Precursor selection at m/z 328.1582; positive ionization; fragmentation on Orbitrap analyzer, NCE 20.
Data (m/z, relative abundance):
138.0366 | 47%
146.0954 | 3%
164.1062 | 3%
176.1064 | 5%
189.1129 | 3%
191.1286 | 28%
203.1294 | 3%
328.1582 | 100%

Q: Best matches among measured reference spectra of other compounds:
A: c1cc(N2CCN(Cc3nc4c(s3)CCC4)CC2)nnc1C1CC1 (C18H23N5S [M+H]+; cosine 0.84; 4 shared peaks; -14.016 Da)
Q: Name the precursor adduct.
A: [M+H]+
Q: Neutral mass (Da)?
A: 327.1518
Q: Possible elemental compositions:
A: C15H23FN3O2P (-0.8 ppm), C17H21N5S (-2.6 ppm), C11H20F3N5O3 (-2.8 ppm), C9H20ClF2N9 (+3.4 ppm); 19 CHNOPSFCl formulas within 5 ppm
Q: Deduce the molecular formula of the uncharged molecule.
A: C17H21N5S
Q: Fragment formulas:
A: 203.1294 C11H15N4+; 191.1286 C10H15N4+; 189.1129 C10H13N4+; 138.0366 C7H8NS+
Q: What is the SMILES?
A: c1cnc(N2CC3CN(Cc4nc5c(s4)CCC5)CC3C2)nc1
